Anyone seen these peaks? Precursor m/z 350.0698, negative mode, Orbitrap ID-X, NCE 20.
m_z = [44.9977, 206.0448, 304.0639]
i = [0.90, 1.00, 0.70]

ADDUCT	[M+HCOO]-
NEUTRAL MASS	305.0722
FORMULA	C15H15NO4S
RDBE	9
SMILES	Cc1ccsc1C(O)CNC(=O)c1ccc2c(c1)OCO2
